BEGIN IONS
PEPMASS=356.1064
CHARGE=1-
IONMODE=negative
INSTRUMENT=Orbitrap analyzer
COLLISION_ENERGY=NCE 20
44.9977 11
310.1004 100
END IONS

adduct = [M+HCOO]-
neutral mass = 311.1077
formula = C19H18ClNO
neutral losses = CH2O2 (formic acid from the adduct) to 310.1004
rdbe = 11
groups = ketone; benzene ring; aryl chloride
smiles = O=C1C=C(NCc2ccccc2)CC(c2ccc(Cl)cc2)C1
